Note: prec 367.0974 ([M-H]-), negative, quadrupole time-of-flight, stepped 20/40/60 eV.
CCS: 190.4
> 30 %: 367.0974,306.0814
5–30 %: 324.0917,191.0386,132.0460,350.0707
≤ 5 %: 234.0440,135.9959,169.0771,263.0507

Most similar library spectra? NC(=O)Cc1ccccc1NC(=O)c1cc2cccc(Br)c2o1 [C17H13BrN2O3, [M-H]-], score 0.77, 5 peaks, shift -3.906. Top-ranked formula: C19H17ClN4O2. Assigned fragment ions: 350.0707 C19H13ClN3O2-; 324.0917 C18H15ClN3O-; 306.0814 C18H13ClN3-; 191.0386 C10H8ClN2-; 132.0460 C8H6NO-. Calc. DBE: 13. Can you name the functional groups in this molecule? amide; benzene ring; pyrazole; aryl chloride. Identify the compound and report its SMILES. Cc1c(C(=O)Nc2ccccc2CC(N)=O)n[nH]c1-c1ccc(Cl)cc1.
